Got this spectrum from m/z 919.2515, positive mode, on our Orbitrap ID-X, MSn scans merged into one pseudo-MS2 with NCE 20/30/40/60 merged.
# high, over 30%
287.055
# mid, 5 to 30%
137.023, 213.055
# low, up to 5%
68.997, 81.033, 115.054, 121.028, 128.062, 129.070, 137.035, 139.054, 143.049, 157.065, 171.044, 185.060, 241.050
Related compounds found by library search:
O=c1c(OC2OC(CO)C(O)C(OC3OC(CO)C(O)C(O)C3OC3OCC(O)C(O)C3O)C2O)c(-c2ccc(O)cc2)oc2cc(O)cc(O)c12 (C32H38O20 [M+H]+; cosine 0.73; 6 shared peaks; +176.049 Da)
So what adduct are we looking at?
[M]+
Molecular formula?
C42H47O23+
Fragmentation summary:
287.055 C15H11O6+; 213.055 C13H9O3+; 121.028 C7H5O2+
The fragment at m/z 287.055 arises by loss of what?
C27H36O17
State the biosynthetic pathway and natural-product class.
Shikimates and Phenylpropanoids; Flavonoids
Output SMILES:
COc1cc(C=CC(=O)OCC2OC(OCC3OC(Oc4cc5c(O)cc(O)cc5[o+]c4-c4ccc(O)c(O)c4)C(OC4OCC(O)C(O)C4O)C(O)C3O)C(O)C(O)C2O)ccc1O
Best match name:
Cyanidin 3-xylosyl(feruloylglucosyl)galactoside
